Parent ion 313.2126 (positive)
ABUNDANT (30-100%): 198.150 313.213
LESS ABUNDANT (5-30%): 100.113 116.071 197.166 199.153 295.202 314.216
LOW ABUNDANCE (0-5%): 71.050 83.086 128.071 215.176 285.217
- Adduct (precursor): [M+H]+
- Which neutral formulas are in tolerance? C16H28N2O4 (+1.3 ppm), C10H29N6O3P (+4.6 ppm), C17H29FN2S (+5.7 ppm), C9H25FN8O3 (+6.3 ppm), C15H31F2O2P (+7.5 ppm); 17 CHNOPSFCl formulas within 10 ppm
- what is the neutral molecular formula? C16H28N2O4
- Ion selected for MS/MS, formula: C16H29N2O4+
- Peak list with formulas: 295.202 C16H27N2O3+; 198.150 C11H20NO2+; 197.166 C11H21N2O+; 116.071 C5H10NO2+; 100.113 C6H14N+
- Rings/DBs: 4
- Suggested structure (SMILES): CCCC(C)(CNC(=O)C1CCCO1)NC(=O)C1CCCO1
- Instrument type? Bruker timsTOF Pro 2
- CE: 20 eV
- CCS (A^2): 175.8
